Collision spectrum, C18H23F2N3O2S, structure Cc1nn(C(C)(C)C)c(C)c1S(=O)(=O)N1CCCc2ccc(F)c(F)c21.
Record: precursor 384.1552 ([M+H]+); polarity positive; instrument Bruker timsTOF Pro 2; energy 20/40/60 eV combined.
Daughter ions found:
strong (>30%): 168.0624 169.0701 328.0934
medium (5-30%): 96.0685 159.0226 330.0908 384.1558
weak (<5%): 95.0607 148.0561 154.0466 161.0329
CCS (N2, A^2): 181.6
